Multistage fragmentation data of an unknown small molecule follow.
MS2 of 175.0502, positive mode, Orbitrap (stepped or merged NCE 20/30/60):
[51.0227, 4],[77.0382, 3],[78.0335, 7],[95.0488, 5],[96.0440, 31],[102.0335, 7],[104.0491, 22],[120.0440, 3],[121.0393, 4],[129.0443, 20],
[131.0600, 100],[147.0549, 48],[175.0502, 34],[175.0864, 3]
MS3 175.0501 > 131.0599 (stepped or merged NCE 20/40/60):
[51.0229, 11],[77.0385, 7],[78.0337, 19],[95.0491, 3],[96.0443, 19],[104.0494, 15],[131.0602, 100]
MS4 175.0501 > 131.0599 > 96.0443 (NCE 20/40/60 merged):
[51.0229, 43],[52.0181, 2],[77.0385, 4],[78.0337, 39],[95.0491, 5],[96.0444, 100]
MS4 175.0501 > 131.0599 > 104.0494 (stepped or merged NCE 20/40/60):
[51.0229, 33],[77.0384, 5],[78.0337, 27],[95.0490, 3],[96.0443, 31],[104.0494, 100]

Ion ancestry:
C9H7N2O2+ -(CO2)-> C8H7N2+ -(CHN)-> C7H6N+
Question: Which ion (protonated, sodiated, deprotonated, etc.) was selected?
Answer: [M+H]+
Question: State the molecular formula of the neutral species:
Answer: C9H6N2O2
Question: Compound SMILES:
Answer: C(=O)(O)c1ccc2cnccc2n1
